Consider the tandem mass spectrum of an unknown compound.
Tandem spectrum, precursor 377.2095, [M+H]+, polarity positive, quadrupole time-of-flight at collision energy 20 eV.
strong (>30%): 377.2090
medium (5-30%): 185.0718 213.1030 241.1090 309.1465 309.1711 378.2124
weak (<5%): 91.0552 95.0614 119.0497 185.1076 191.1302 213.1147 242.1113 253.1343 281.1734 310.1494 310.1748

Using [M+H]+, the arithmetic 377.2095 - 1.0073 gives 376.2022 Da for M.
Tolerance 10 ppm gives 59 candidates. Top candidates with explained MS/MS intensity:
C18H25FN6O2 -0.2 ppm, 52%
C13H26ClFN10 +2.1 ppm, 75%
C21H24N6O +2.8 ppm, 75%
C17H29FN2O6 +3.3 ppm, 59%
C21H32N2S2 +4.1 ppm, 59%
Parsimony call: C21H24N6O (+2.8 ppm, RDBE 13) beats C13H26ClFN10, which covers the fragments equally but needs more heteroatom kinds.
Assign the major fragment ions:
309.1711 C18H21N4O+, loss of C3H4N2
309.1465 C16H17N6O+, loss of C5H8
241.1090 C13H13N4O+, loss of C8H12N2
213.1030 C13H13N2O+, loss of C8H12N4
185.0718 C11H9N2O+, loss of C10H16N4
Assigned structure CC1CC(n2nnc3c2CN(C(=O)c2ccc(Cn4cccn4)cc2)CC3)C1; molecular formula C21H24N6O.
Configuration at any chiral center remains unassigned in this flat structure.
